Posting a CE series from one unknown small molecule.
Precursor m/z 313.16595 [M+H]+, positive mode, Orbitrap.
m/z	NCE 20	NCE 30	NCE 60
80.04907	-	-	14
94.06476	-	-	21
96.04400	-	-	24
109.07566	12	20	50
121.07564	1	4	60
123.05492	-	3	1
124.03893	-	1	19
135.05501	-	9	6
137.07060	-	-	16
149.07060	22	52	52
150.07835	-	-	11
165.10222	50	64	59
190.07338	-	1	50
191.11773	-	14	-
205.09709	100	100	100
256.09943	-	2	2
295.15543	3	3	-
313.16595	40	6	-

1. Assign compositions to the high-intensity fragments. 205.09709 C11H13N2O2+; 191.11773 C11H15N2O+; 190.07338 C10H10N2O2+; 165.10222 C9H13N2O+; 150.07835 C8H10N2O+; 149.07060 C8H9N2O+; 137.07060 C7H9N2O+; 121.07564 C7H9N2+
2. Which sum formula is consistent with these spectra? C17H20N4O2
3. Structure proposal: C1C(C(=O)N2CCCc3cc(OC)cnc32)C1c1ccnn1C
